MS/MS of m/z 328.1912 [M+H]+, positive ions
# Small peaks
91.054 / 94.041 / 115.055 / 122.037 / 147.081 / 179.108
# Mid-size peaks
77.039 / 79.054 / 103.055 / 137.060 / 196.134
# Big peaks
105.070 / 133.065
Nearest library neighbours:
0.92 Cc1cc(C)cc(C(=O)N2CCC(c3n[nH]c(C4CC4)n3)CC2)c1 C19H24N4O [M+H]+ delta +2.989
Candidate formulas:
C11H27FN5O3P (+1.1 ppm), C20H25NO3 (+1.5 ppm), C14H30ClNO5 (+8.2 ppm), C18H24F3NO (+8.9 ppm); 28 CHNOPSFCl formulas within 10 ppm
Give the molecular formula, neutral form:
C20H25NO3
What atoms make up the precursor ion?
C20H26NO3+
Marker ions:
77.039 = phenyl
Structural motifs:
phenol, methoxy, secondary amine, benzene ring
Proposed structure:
COc1ccc(CCC(C)NC2CCOc3ccccc32)cc1O
Instrument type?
Bruker timsTOF Pro 2
Collision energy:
stepped 20/40/60 eV
CCS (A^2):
170.5
